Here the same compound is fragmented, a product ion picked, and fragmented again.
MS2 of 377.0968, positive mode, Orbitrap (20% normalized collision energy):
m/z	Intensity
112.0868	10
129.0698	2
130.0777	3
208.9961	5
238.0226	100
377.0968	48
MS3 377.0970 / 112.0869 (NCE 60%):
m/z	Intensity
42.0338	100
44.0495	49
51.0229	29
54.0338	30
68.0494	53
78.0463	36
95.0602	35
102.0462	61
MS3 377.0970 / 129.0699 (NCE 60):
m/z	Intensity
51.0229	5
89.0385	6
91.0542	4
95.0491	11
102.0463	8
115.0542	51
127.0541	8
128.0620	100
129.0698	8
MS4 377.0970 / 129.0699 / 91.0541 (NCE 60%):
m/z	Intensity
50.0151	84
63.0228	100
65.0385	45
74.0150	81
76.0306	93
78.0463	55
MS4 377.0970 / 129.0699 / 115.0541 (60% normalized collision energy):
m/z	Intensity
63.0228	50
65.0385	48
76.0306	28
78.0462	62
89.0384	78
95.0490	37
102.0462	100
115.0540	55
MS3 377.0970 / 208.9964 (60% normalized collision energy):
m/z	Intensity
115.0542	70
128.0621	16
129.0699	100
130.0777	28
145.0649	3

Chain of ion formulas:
C17H22BrN4O+, minus C12H12BrNO gives C5H10N3+
C17H22BrN4O+, minus C7H13BrN4O gives C10H9+, minus C3H2 gives C7H7+
C17H22BrN4O+, minus C7H13BrN4O gives C10H9+, minus CH2 gives C9H7+
C17H22BrN4O+, minus C7H12N4O gives C10H10Br+
{"adduct": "[M+H]+", "formula": "C17H21BrN4O", "smiles": "C(C(=O)Nc1c(C)n[nH]c1C)N1CCCC1c1cccc(Br)c1"}
